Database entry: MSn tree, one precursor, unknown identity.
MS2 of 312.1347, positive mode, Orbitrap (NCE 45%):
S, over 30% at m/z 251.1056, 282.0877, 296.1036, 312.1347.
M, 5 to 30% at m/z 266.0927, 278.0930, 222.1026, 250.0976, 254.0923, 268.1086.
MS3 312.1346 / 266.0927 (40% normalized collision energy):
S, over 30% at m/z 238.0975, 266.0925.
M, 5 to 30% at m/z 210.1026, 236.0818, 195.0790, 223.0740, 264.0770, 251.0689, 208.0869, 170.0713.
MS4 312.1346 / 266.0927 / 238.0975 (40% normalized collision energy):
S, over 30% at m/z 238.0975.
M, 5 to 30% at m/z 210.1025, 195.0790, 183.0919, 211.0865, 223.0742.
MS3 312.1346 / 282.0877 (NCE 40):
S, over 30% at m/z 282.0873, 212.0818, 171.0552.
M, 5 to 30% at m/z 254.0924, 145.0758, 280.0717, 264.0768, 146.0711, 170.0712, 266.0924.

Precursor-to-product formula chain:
C17H18N3O3+, minus C2H6O gives C15H12N3O2+, minus CO gives C14H12N3O+
C17H18N3O3+, minus C2H6 gives C15H12N3O3+
ADDUCT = [M+H]+
FORMULA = C17H17N3O3
SMILES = COc1cc(Nc2ncnc3ccccc23)cc(OC)c1OC
